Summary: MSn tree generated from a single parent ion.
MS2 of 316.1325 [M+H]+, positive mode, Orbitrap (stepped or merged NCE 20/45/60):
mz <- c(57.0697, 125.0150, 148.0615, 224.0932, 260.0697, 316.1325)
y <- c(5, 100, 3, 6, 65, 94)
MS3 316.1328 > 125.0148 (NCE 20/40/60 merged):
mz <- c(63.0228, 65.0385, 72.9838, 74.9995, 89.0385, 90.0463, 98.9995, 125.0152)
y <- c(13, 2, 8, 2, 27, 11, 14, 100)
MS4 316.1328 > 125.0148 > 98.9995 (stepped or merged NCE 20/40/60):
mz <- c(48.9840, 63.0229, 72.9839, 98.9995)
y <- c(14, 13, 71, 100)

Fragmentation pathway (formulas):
C16H19ClN5+ -(C9H13N5)-> C7H6Cl+ -(C2H2)-> C5H4Cl+
1. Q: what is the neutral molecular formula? C16H18ClN5
2. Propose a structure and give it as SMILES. CCC(C)Nc1ncnc2c1cnn2Cc1ccc(Cl)cc1
